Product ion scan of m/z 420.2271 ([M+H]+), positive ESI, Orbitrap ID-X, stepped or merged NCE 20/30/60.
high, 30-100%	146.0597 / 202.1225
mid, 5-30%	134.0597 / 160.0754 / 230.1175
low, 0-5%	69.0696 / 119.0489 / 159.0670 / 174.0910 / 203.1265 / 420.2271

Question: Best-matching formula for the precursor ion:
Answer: C25H30N3O3+
Question: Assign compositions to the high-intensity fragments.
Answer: 230.1175 C14H16NO2+; 202.1225 C13H16NO+; 160.0754 C10H10NO+; 146.0597 C9H8NO+; 134.0597 C8H8NO+
Question: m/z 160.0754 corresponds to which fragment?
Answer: C10H10NO+
Question: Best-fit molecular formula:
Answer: C25H29N3O3
Question: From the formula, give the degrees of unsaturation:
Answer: 13
Question: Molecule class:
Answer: Organic acids and derivatives > Carboxylic acids and derivatives
Question: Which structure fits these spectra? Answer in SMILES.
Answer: C(CC(C)C)(C(=O)NCCc1c[nH]c2ccc(OC)cc12)N1Cc2ccccc2C1=O
Question: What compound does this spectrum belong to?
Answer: EiM08-27871
